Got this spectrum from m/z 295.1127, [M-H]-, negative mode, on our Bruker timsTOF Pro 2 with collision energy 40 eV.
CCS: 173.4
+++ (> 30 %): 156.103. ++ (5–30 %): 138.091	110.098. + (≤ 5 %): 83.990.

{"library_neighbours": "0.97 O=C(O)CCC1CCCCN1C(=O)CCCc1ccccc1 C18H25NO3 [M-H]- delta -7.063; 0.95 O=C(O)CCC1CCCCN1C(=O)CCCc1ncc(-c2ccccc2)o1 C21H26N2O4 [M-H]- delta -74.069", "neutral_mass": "296.1195", "candidate_formulas": "C14H20N2O3S (+1.7 ppm), C12H22F2N2S2 (+2.5 ppm), C8H21N6O2PS (+5.2 ppm), C12H17FN6S (-6.6 ppm), C11H24N2O3S2 (-9.7 ppm); 34 CHNOPSFCl formulas within 10 ppm", "formula": "C14H20N2O3S", "smiles": "C(=O)(O)CCC1CCCCN1C(=O)CCc1nccs1"}
